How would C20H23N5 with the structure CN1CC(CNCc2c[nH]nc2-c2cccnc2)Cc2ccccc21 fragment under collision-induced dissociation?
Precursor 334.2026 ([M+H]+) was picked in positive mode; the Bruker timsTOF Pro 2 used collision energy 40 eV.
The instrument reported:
103.0541=0.05
117.0458=0.03
118.0530=0.11
118.0657=0.08
130.0657=0.26
131.0613=0.16
132.0817=0.10
145.0885=0.07
146.0965=0.04
158.0718=0.58
160.1127=1.00
177.1392=0.20
Ion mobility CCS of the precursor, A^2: 176.5
